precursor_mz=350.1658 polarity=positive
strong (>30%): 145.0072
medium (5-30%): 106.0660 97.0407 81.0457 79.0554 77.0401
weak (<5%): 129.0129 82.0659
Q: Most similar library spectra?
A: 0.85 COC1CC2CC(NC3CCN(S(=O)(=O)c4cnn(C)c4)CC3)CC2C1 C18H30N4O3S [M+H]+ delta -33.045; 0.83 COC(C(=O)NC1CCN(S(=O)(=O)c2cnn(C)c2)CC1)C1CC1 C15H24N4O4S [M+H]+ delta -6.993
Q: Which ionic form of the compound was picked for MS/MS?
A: [M+H]+
Q: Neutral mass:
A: 349.1572
Q: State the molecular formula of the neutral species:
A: C16H23N5O2S
Q: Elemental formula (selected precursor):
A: C16H24N5O2S+
Q: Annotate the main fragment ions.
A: 145.0072 C4H5N2O2S+, 106.0660 C7H8N+, 81.0457 C4H5N2+, 79.0554 C6H7+, 77.0401 C6H5+
Q: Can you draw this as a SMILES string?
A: Cc1ccc(CNC2CCN(S(=O)(=O)c3cnn(C)c3)CC2)nc1
Q: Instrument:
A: Bruker timsTOF Pro 2
Q: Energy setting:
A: 60 eV
Q: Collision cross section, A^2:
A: 180.7
